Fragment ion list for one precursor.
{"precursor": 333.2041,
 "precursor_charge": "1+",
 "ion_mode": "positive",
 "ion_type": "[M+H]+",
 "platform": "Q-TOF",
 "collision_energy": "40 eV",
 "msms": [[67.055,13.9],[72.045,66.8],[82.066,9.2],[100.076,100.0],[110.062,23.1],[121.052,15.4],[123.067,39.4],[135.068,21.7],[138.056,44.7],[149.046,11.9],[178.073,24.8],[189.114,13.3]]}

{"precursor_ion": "C16H25N6O2+", "fragments": "135.068 C6H7N4+; 123.067 C5H7N4+; 110.062 C6H8NO+; 100.076 C5H10NO+; 72.045 C3H6NO+", "formula": "C16H24N6O2", "rdbe": "8", "smiles": "c1cn(C)c(-c2noc(C3CCN(C(=O)N(CC)CC)CC3)n2)n1"}
